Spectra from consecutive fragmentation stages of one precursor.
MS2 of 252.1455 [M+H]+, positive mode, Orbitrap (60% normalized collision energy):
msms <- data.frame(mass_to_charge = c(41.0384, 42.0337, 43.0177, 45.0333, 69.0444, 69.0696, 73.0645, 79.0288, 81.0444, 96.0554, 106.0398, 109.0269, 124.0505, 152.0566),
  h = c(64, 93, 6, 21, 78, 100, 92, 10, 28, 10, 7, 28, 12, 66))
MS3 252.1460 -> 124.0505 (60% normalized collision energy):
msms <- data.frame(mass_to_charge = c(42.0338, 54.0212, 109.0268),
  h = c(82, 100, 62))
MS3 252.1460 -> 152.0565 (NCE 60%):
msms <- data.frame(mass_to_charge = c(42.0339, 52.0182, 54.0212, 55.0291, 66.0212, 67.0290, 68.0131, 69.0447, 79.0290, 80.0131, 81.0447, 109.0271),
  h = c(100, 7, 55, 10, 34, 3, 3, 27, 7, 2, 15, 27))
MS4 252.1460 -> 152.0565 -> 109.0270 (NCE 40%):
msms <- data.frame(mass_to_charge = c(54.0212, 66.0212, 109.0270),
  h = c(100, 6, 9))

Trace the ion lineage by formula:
C11H18N5O2+ -(C6H12O)-> C5H6N5O+ -(CH3N2)-> C4H3N3O+
Write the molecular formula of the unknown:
C11H17N5O2
Best-matching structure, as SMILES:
COC(C)(C)CCn1cnc2c(nnn2C)c1=O
